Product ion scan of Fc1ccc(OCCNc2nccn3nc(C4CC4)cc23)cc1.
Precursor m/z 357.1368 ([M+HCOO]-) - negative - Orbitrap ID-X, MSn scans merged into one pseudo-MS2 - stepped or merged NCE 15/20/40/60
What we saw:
m/z;I(rel) [%]
41.0031;15
44.9976;23
49.0083;4
63.0240;5
91.0190;16
111.0252;100
311.1302;11
